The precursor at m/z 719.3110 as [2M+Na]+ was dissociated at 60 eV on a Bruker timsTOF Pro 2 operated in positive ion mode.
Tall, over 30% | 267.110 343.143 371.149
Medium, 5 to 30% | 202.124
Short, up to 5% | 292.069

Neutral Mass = 348.1586
Precursor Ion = C40H40N8NaO4+
Fragments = 202.124 C13H16NO+
Formula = C20H20N4O2
Rdbe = 13
Groups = amide, benzene ring
Smiles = CC1c2ccccc2CCN1C(=O)CCn1nnc2ccccc2c1=O
Name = 3-[3-(1-methyl-1,2,3,4-tetrahydroisoquinolin-2-yl)-3-oxopropyl]-3,4-dihydro-1,2,3-benzotriazin-4-one
